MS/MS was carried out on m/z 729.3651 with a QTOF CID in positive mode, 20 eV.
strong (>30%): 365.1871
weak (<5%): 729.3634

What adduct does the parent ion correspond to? [2M+H]+
Give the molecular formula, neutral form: C22H24N2O3
What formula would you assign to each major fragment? 365.1871 C22H25N2O3+
